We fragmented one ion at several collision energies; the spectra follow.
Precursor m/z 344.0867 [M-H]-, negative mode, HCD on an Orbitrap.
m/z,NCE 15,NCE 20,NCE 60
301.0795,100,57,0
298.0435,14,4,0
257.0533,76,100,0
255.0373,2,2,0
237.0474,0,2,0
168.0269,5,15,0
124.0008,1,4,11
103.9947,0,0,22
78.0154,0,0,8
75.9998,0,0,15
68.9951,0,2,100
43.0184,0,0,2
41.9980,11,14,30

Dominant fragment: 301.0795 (C13H12F3N2O3-) at low energy, 68.9951 (CF3-) at high energy.
Fragments: 301.0795 C13H12F3N2O3-; 298.0435 C12H7F3N3O3-; 103.9947 C3F2NO-; 75.9998 C2F2N-; 68.9951 CF3-; 41.9980 CNO-
Formula: C14H14F3N3O4
Smiles: CCOC(=O)NC1(C(F)(F)F)NC(=O)N(c2ccc(C)cc2)C1=O
